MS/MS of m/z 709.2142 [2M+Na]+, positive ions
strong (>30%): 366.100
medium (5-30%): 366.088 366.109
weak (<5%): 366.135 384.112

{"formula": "C18H15F2N3O2", "rdbe": "12", "instrument": "Bruker timsTOF Pro 2", "collision_energy": "20 eV", "ccs": "258.2"}
